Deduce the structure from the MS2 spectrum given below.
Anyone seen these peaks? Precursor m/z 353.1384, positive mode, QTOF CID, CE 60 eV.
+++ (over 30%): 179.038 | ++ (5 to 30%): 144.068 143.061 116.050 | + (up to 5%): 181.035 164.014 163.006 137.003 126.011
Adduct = [M+H]+
Neutral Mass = 352.1302
Precursor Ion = C16H22ClN4O3+
Fragments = 179.038 C9H8ClN2+; 143.061 C9H7N2+; 116.050 C8H6N+
Formula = C16H21ClN4O3
Rdbe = 8
Groups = methoxy; urea; benzene ring; morpholine; imidazole; aryl chloride
Smiles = COCC1CN(C(=O)NCc2nc3cccc(Cl)c3n2C)CCO1
